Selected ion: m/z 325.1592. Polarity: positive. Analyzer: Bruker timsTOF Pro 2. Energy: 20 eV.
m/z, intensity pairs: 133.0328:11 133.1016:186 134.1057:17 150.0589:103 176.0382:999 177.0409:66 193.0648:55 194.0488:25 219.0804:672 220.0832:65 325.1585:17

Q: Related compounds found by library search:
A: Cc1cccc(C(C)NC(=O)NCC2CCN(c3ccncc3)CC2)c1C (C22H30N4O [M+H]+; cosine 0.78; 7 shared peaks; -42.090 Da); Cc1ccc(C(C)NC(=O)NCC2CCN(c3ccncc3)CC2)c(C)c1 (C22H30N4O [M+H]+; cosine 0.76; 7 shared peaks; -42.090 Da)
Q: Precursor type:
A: [M+H]+
Q: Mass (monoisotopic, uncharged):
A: 324.1508
Q: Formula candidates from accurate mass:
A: C9H24N8OS2 (+1.5 ppm), C16H24N2O3S (+3.6 ppm), C11H22F2N6OS (-7.6 ppm), C13H20N6O4 (-8.3 ppm), C17H25O4P (+8.9 ppm); 39 CHNOPSFCl formulas within 10 ppm
Q: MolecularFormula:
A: C16H24N2O3S
Q: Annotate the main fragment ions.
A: 176.0382 C6H10NO3S+, 150.0589 C5H12NO2S+, 133.1016 C10H13+
Q: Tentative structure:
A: c1cc(C)c(C(C)NC(=O)N2CCC(S(C)(=O)=O)C2)c(C)c1
Q: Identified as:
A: N-[1-(2,6-dimethylphenyl)ethyl]-3-methanesulfonylpyrrolidine-1-carboxamide
